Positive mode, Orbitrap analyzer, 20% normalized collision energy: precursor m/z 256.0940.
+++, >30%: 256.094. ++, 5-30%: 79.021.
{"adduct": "[M+Na]+", "neutral_mass": "233.1052", "candidate_formulas": "C11H17F2NS (-0.8 ppm), C13H15NO3 (-1.8 ppm), C8H16ClN5O (+1.9 ppm), C8H15F4NO2 (+3.8 ppm); 7 CHNOPSFCl formulas within 5 ppm", "formula": "C13H15NO3"}
